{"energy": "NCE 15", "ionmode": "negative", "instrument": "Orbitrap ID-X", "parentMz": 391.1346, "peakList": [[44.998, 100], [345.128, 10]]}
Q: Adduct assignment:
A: [M+HCOO]-
Q: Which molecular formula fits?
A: C15H23FN2O4S
Q: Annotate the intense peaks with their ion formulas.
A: 345.128 C15H22FN2O4S-
Q: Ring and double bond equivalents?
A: 5
Q: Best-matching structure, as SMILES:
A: C1CC(OCC)CN(S(=O)(=O)c2cc(F)ccc2NCCO)C1
